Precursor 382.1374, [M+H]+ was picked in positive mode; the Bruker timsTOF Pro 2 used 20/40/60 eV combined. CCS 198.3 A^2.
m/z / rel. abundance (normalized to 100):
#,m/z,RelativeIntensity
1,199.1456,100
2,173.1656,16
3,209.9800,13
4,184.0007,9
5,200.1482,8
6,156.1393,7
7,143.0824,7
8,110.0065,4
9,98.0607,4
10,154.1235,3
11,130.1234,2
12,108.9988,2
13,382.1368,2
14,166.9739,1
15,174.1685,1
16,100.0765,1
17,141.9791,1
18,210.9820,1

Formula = C16H23N5O2S2
Smiles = c1(NC(=O)NCC2CN(CC(C)C)CCO2)nnc(-c2ccsc2)s1
